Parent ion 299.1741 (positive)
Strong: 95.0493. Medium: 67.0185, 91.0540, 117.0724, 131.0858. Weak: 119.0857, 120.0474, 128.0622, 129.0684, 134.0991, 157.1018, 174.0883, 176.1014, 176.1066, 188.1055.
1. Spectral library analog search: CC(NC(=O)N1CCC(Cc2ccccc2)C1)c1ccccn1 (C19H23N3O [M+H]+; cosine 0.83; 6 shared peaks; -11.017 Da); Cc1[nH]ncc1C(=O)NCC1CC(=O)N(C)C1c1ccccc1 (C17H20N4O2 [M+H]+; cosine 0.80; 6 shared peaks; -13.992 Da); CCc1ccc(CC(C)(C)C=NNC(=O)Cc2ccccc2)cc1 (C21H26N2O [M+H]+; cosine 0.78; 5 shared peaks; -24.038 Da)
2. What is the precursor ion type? [M+Na]+
3. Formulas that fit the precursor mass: C13H25FN2O3 (-0.2 ppm), C16H24N2O2 (+4.0 ppm), C11H25ClN6 (+7.1 ppm); 9 CHNOPSFCl formulas within 10 ppm
4. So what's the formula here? C16H24N2O2
5. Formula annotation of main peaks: 117.0724 C9H9+; 95.0493 C6H7O+; 67.0185 C4H3O+
6. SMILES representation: CC1(C)CN(C(=O)CCC(N)c2ccccc2)CCO1
7. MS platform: Bruker timsTOF Pro 2
8. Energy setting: 40 eV
9. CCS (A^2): 173.9
